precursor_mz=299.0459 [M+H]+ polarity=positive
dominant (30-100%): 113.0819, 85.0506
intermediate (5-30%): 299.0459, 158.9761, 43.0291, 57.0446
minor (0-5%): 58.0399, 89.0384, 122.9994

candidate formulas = C12H12Cl2N4O (-0.6 ppm), C12H11ClF4O2 (+0.9 ppm), C11H11F4O3P (+1.4 ppm), C15H10ClF3O (+4.7 ppm); 34 CHNOPSFCl formulas within 5 ppm
formula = C12H12Cl2N4O
precursor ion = C12H13Cl2N4O+
rdbe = 8
groups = amide; benzene ring; aryl chloride
smiles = CCn1cnnc1NC(=O)Cc1ccc(Cl)c(Cl)c1
instrument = Orbitrap ID-X, MSn scans merged into one pseudo-MS2
collision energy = stepped or merged NCE 20/30/40/60
